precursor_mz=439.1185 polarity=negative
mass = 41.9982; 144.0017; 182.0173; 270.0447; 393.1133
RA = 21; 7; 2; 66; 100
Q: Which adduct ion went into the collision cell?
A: [M+HCOO]-
Q: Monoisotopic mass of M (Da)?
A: 394.1208
Q: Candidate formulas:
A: C15H24Cl2F4N2O (+0.3 ppm), C14H25ClF2O8 (-0.8 ppm), C18H20ClFN4O3 (-1.3 ppm), C12H23N6O5PS (+3.7 ppm); 86 CHNOPSFCl formulas within 5 ppm
Q: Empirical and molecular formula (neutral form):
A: C18H20ClFN4O3
Q: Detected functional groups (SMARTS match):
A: lactam, urea, benzene ring, aryl fluoride, aryl chloride
Q: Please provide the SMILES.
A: O=C(NC1CC(=O)N(C2CC2)C1)NC1CCN(c2ccc(F)c(Cl)c2)C1=O
Q: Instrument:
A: Orbitrap ID-X, MSn scans merged into one pseudo-MS2
Q: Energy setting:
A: NCE 15/20/40/60 merged
